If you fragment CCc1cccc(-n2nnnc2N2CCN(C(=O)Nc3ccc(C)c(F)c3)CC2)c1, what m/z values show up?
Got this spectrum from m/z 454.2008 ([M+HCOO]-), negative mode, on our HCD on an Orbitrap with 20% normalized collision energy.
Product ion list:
<peaks>
[111.0558]=3.2
[145.0765]=100.0
[214.1343]=19.7
[257.1512]=4.9
[365.1776]=12.1
[408.1948]=61.0
</peaks>
